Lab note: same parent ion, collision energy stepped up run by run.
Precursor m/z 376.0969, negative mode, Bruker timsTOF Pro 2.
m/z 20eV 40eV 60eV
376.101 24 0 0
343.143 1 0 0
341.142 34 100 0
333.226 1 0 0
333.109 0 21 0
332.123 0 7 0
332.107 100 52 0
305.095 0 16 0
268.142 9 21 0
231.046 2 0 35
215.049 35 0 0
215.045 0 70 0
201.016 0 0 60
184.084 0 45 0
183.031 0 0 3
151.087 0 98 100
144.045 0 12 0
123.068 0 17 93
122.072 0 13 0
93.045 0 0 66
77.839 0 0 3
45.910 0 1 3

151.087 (C8H11N2O-) becomes the base peak at high energy, while 332.107 (C16H18N3O3S-) holds that role at low energy.
The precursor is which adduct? [M-H]-. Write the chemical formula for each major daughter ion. 332.107 C16H18N3O3S-; 215.049 C8H11N2O3S-; 151.087 C8H11N2O-; 93.045 C5H5N2-. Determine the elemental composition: C17H19N3O5S. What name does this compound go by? 1-{[1-(oxan-4-yl)-1H-pyrazol-4-yl]sulfonyl}-2,3-dihydro-1H-indole-7-carboxylic acid. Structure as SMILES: O=C(O)c1cccc2c1N(S(=O)(=O)c1cnn(C3CCOCC3)c1)CC2.
